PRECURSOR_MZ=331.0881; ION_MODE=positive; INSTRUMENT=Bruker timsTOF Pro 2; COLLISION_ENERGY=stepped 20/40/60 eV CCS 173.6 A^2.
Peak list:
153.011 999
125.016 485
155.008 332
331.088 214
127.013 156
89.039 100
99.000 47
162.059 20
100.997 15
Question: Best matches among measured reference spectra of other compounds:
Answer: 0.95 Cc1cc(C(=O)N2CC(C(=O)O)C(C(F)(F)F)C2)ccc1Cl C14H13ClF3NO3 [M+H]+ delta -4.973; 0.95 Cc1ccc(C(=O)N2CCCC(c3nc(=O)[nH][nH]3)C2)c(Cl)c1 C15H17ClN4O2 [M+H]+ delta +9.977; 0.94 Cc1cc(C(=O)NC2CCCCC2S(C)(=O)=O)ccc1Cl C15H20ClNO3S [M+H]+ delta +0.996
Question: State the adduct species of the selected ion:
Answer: [M+H]+
Question: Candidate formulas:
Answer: C14H19ClN2O3S (+1.0 ppm), C12H12F6N2O2 (+1.6 ppm), C10H17F3N4OS2 (+3.7 ppm); 84 CHNOPSFCl formulas within 10 ppm
Question: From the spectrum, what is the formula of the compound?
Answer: C14H19ClN2O3S
Question: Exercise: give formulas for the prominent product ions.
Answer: 153.011 C8H6ClO+; 125.016 C7H6Cl+; 89.039 C7H5+
Question: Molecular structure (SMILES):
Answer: Cc1ccc(C(=O)NCC2CCN(S(C)(=O)=O)C2)cc1Cl
